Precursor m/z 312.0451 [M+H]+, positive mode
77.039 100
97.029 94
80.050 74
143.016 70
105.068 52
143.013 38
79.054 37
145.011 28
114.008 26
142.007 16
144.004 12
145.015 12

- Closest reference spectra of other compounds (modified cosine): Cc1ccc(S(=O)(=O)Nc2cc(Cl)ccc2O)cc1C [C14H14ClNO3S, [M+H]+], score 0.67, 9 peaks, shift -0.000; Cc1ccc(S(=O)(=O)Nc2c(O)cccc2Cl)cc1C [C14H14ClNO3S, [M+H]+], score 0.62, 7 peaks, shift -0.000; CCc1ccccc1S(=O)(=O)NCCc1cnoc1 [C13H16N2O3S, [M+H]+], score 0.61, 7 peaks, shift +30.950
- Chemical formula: C14H14ClNO3S
- Which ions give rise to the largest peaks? 105.068 C8H9+; 80.050 C5H6N+; 77.039 C6H5+
- Annotation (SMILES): Cc1ccc(C)c(S(=O)(=O)Nc2cc(Cl)ccc2O)c1
- Which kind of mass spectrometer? Bruker timsTOF Pro 2
- Energy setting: 60 eV
- Collision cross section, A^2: 169.0
